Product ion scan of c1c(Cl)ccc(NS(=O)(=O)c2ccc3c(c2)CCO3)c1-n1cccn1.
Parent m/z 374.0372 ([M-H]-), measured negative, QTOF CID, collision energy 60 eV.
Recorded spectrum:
mz | 192.0336 | 155.0491 | 119.0500 | 151.0069 | 191.0253 | 183.0122 | 128.0380 | 190.0184 | 118.0437 | 115.0300 | 150.0002
I | 100 | 56 | 45 | 24 | 22 | 19 | 15 | 13 | 10 | 9 | 9
ann | C9H7ClN3- | - | C8H7O- | - | - | C8H7O3S- | - | C9H5ClN3- | - | - | C7H4NOS-
